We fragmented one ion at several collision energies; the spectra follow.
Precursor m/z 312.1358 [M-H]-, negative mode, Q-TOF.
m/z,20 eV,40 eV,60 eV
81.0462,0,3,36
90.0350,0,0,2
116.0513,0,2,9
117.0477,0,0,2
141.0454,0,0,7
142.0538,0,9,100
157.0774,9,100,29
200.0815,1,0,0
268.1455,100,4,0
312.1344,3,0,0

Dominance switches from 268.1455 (C16H18N3O-) to 142.0538 (C9H6N2-) across the collision energy range.
Question: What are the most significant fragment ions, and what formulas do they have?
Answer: 268.1455 C16H18N3O-; 157.0774 C10H9N2-; 142.0538 C9H6N2-; 81.0462 C4H5N2-
Question: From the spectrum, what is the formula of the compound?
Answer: C17H19N3O3
Question: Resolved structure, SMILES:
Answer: Cc1ccn(-c2ccc(C(=O)N3CCCC3CC(=O)O)cc2)n1
